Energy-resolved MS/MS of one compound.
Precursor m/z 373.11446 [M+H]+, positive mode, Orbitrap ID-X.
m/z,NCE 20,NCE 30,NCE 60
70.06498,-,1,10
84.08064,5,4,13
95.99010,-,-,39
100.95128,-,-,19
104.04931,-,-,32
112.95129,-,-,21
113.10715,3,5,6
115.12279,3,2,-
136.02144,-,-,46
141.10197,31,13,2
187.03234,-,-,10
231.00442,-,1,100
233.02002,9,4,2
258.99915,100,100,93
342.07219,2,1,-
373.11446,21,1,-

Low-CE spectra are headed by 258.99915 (C12H7N2OS2+); high-CE spectra are headed by 231.00442 (C11H7N2S2+).
1. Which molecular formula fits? C18H20N4OS2
2. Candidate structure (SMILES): c12nc(Nc3ccccc3)sc1cc(C(=O)N1CCCC(NC)C1)s2
